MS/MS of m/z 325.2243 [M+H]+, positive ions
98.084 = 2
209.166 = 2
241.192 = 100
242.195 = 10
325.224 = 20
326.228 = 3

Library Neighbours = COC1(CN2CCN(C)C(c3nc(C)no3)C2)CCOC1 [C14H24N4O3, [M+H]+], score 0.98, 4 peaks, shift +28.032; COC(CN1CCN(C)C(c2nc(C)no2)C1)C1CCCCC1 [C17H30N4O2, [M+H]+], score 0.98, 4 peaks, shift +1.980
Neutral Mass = 324.2161
Formula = C16H28N4O3
Fragments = 241.192 C13H25N2O2+
Rdbe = 5
Smiles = COC(CN1CCN(C)C(c2nc(C)no2)C1)C1CCOCC1
Instrument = Bruker timsTOF Pro 2
Collision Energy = 20 eV
Ccs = 177.6
